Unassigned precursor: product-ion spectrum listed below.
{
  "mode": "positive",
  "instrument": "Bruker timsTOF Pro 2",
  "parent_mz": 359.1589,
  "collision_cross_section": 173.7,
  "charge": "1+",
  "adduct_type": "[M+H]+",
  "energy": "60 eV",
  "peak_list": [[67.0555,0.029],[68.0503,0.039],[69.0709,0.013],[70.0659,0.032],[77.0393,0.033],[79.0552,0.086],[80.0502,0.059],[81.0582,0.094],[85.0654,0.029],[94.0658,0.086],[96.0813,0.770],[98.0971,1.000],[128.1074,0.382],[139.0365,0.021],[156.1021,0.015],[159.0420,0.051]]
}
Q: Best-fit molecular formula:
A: C17H21F3N2O3
Q: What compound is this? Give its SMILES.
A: COC1CCCCN(CC(=O)NCCc2ccc(F)c(F)c2F)C1=O
